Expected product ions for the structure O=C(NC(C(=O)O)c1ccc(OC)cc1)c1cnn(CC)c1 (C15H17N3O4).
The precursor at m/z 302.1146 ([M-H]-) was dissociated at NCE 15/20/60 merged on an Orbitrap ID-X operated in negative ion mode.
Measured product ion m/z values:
67.030 ... 191 "C3H3N2-"
95.061 ... 286 "C5H7N2-"
120.045 ... 71 "C7H6NO-"
258.125 ... 999 "C14H16N3O2-"
